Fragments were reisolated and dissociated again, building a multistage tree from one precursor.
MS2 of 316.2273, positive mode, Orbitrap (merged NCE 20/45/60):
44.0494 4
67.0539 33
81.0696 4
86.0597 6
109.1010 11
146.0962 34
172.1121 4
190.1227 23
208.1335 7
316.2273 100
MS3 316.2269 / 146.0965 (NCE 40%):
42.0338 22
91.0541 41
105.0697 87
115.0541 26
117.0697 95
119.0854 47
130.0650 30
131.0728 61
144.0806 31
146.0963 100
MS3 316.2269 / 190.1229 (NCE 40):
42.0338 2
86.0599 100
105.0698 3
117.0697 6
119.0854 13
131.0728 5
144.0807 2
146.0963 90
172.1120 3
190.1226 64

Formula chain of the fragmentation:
C20H30NO2+, minus C10H18O2 gives C10H12N+
C20H30NO2+, minus C8H14O gives C12H16NO+
By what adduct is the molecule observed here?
[M+H]+
So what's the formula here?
C20H29NO2
Which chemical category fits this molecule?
Organoheterocyclic compounds > Tetrahydroisoquinolines
Structure, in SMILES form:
OC(COCC1CC2CCC1C2)CN1CCc2ccccc2C1
